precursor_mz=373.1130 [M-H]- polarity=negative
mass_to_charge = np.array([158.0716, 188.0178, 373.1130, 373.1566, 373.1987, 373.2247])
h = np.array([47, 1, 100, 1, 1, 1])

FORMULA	C18H19FN4O2S
PRECURSOR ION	C18H18FN4O2S-
SMILES	Cc1cc(F)ccc1S(=O)(=O)NCCn1nc(-c2cccnc2)cc1C
INSTRUMENT	Orbitrap ID-X
COLLISION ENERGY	20% (normalized)
